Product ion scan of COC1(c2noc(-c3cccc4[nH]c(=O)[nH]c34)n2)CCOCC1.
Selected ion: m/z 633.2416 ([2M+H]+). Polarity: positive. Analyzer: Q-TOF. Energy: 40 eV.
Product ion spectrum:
strong (>30%): 115.0756 285.0993
medium (5-30%): 125.0711 161.0353 255.0877 268.0701 317.1251
weak (<5%): 83.0490 85.0640 96.0450 190.0609 216.0417 240.0770
CCS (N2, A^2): 239.8
